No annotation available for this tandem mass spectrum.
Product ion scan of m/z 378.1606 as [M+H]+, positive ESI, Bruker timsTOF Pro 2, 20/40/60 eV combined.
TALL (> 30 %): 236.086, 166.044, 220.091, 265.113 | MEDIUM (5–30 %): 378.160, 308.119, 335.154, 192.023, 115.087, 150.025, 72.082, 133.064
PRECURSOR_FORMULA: C17H24N5O3S+. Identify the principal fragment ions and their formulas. 236.086 C11H14N3OS+; 220.091 C11H14N3S+; 166.044 C7H8N3S+. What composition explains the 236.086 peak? C11H14N3OS+. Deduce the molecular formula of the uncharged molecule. C17H23N5O3S. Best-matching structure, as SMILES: CCCC(=O)Nc1nc2ccc(NC(=O)C(CCC)NC(N)=O)cc2s1. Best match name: (2R)-N-(2-butanamido-1,3-benzothiazol-6-yl)-2-(carbamoylamino)pentanamide.
